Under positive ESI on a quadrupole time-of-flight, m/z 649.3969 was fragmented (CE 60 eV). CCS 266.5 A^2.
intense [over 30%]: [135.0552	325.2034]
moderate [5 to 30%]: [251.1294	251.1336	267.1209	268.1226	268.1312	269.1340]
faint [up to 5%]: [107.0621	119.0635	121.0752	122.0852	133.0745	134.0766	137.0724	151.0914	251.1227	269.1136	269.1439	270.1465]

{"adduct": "[2M+H]+", "formula": "C19H24N4O", "fragments": "325.2034 C19H25N4O+; 251.1294 C15H15N4+; 135.0552 C7H7N2O+; 107.0621 C6H7N2+", "rdbe": "10", "smiles": "CNc1ccc(C(=O)N2CCN(C(C)(C)C)c3ccccc32)cn1"}
